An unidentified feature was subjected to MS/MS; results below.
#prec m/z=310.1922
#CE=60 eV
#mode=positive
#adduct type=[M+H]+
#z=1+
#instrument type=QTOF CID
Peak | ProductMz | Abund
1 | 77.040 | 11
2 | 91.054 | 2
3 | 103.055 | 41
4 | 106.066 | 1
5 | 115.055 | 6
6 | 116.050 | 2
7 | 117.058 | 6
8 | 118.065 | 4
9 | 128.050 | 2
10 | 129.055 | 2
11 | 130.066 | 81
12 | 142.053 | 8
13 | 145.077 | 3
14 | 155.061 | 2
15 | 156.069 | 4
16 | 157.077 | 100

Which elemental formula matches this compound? C19H23N3O. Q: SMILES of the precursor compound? O=C(NCc1ccc(-c2c[nH]cn2)cc1)C1CCC2(CC1)CC2.
